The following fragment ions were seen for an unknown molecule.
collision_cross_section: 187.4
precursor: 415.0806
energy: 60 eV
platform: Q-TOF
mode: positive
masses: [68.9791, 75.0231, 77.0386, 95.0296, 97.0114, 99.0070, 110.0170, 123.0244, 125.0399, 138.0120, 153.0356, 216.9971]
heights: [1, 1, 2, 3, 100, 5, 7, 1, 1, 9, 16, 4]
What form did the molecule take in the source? [M+H]+. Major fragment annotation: 216.9971 C8H6FO4S+; 153.0356 C8H6FO2+; 138.0120 C7H3FO2+; 110.0170 C6H3FO+. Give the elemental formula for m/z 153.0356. C8H6FO2+. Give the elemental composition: C17H19FN2O5S2. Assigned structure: CCN(CC(=O)NCc1cccs1)S(=O)(=O)c1cccc(F)c1C(=O)OC.
